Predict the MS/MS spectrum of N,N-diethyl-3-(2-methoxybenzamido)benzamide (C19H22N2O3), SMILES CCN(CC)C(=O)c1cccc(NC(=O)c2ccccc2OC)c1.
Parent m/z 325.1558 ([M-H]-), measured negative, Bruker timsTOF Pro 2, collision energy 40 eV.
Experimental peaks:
[92.027: 100 [C6H4O-], 107.051: 8 [C7H7O-], 118.032: 6 [C7H4NO-], 309.124: 14 [C18H17N2O3-], 310.131: 10 [C18H18N2O3-], 325.157: 20 [C19H21N2O3-]]
Collision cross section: 186.6
